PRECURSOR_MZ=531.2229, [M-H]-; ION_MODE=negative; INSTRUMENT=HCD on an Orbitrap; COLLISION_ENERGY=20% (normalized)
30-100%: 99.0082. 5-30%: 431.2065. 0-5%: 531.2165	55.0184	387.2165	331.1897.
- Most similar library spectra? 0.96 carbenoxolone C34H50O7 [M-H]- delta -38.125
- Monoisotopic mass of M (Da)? 532.2308
- Formula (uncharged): C28H36O10
- What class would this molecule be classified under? Prenol lipids / Terpene lactones
- Candidate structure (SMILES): C=C1CCC2C(C)(COC(=O)CCC(=O)O)C(OC(=O)CCC(=O)O)CCC2(C)C1C=CC1=CCOC1=O
- So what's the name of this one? Dehydroandrographolide succinate
